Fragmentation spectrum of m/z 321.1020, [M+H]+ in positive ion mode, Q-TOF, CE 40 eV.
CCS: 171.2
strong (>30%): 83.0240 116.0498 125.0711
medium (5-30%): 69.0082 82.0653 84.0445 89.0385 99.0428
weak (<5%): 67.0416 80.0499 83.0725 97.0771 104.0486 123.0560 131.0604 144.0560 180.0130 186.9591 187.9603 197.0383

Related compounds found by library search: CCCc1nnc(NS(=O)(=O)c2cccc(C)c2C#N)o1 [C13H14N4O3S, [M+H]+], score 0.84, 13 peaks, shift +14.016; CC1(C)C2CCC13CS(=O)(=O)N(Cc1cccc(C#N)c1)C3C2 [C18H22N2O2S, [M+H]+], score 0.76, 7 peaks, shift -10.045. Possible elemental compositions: C14H16N4O3S (+1.3 ppm), C13H20O7S (+5.5 ppm), C15H17N2O4P (+6.7 ppm), C10H22ClFN2O4S (-8.0 ppm), C7H16F3N6O3P (-8.2 ppm); 72 CHNOPSFCl formulas within 10 ppm. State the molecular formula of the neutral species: C14H16N4O3S. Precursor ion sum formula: C14H17N4O3S+. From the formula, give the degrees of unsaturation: 9. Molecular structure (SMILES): Cc1cccc(S(=O)(=O)Nc2nnc(CC(C)C)o2)c1C#N.
